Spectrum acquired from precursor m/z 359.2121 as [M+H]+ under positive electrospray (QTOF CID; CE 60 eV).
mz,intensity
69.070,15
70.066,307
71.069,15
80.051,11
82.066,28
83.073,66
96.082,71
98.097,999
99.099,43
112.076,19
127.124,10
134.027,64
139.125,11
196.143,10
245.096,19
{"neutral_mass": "358.2039", "formula": "C16H30N4O3S", "rdbe": "4", "smiles": "C1C(C)N(C2CCN(C)CC2)CCN1C(=O)CN1CCCS1(=O)=O", "name": "2-{2-[3-methyl-4-(1-methylpiperidin-4-yl)piperazin-1-yl]-2-oxoethyl}-1lambda6,2-thiazolidine-1,1-dione"}
